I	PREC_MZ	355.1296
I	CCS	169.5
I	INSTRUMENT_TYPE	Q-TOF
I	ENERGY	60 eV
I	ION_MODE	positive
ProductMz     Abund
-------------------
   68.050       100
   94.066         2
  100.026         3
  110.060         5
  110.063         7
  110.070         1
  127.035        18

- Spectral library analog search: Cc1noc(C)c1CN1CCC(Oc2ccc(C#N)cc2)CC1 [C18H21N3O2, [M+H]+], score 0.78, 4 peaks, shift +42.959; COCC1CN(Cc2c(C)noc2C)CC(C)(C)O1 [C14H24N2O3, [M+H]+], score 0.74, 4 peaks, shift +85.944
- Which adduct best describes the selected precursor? [M+H]+
- Determine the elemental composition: C17H20F2N2O2S
- Assigned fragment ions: 127.035 C7H5F2+, 110.060 C6H8NO+, 68.050 C4H6N+
- Identify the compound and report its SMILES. Cc1noc(C)c1CSCC(=O)NCC(C)c1ccc(F)c(F)c1
- Best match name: N-[2-(3,4-difluorophenyl)propyl]-2-{[(3,5-dimethyl-1,2-oxazol-4-yl)methyl]sulfanyl}acetamide
